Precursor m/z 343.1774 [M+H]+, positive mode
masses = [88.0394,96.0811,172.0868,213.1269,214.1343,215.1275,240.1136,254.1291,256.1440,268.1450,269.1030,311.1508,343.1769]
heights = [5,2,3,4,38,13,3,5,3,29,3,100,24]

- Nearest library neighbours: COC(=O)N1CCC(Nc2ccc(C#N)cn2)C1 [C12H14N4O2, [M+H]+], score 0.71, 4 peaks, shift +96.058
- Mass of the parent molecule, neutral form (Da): 342.1692
- Possible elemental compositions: C18H22N4O3 (+2.7 ppm), C14H26F3N2O2P (+5.0 ppm), C15H26N4O3S (-7.1 ppm), C12H27ClN4O5 (+9.1 ppm); 47 CHNOPSFCl formulas within 10 ppm
- Which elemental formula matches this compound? C18H22N4O3
- Major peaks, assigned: 311.1508 C17H19N4O2+, 269.1030 C14H13N4O2+, 268.1450 C16H18N3O+, 254.1291 C15H16N3O+, 240.1136 C14H14N3O+, 215.1275 C12H15N4+, 214.1343 C13H16N3+, 88.0394 C3H6NO2+
- Neutral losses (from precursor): CH4O (methanol) to 311.1508
- IHD? 10
- Give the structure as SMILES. COC(=O)NCCC(=O)Nc1ccc(-c2ncc3n2CCCC3)cc1
- Any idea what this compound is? methyl N-{2-[(4-{5H,6H,7H,8H-imidazo[1,5-a]pyridin-3-yl}phenyl)carbamoyl]ethyl}carbamate
- Which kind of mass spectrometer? Bruker timsTOF Pro 2
- Which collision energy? 40 eV
- Collision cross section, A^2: 189.8
